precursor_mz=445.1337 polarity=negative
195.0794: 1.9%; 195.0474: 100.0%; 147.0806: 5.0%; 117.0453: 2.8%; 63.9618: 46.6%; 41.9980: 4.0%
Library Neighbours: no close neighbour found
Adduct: [M-H]-
Candidate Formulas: C24H22N4O3S (-0.6 ppm), C13H22ClF3N8O4 (+1.1 ppm), C15H28ClFN4O6S (+1.7 ppm), C14H23FN10O2S2 (-4.7 ppm); 133 CHNOPSFCl formulas within 5 ppm
Formula: C24H22N4O3S
Fragments: 63.9618 O2S-
Smiles: c1cc(S(=O)(=O)Nc2ccccc2Cc2nc(-c3cccnc3)no2)cc2c1CCCC2
Instrument: Orbitrap ID-X
Collision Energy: NCE 60%
